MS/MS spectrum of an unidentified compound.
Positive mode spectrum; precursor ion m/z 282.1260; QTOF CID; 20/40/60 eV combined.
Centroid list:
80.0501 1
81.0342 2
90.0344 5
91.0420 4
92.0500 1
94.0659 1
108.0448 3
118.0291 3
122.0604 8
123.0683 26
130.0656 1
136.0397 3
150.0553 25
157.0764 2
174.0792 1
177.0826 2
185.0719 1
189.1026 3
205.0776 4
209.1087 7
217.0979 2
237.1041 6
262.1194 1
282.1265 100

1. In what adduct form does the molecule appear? [M+H]+
2. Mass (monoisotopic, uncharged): 281.1176
3. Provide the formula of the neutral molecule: C13H16FN3O3
4. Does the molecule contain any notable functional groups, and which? amide, methoxy, pyridine, pyrrolidine
5. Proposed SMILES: FC1CC(C(N)=O)N(C(=O)c2cc(C)nc(OC)c2)C1
